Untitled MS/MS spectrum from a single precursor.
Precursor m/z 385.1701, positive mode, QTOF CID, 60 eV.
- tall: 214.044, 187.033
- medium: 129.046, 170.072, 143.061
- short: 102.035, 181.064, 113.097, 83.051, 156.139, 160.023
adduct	[M+H]+
formula	C20H24N4O2S
smiles	c1cccc2nc(-c3cscn3)n(CC(=O)N(C)CCC3CCOCC3)c12
